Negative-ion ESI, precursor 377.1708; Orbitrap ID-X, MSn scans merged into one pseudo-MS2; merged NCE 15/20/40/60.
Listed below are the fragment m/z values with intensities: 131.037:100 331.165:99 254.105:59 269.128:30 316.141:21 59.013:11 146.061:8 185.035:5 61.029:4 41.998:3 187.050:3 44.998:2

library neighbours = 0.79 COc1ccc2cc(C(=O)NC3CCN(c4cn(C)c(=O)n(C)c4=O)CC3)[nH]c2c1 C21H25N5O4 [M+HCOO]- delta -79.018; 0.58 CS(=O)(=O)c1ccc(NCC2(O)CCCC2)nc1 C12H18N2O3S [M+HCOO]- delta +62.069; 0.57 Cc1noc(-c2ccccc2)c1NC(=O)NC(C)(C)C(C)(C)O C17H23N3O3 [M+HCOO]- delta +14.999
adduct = [M+HCOO]-
formula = C18H24N2O4
precursor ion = C19H25N2O6-
diagnostic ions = 41.998 = cyanate
smiles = COc1ccc2cc(C(=O)NCC3(OCCO)CCCC3)[nH]c2c1
